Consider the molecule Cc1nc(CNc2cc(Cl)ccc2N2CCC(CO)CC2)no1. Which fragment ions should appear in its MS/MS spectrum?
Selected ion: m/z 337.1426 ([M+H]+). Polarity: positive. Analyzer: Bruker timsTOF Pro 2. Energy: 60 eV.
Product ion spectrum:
#|m/z|intensidade
1|153.0218|100.0
2|167.0376|45.5
3|141.0219|25.8
4|179.0369|25.1
5|165.0218|23.4
6|163.0063|23.2
7|180.0390|19.9
CCS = 177.3
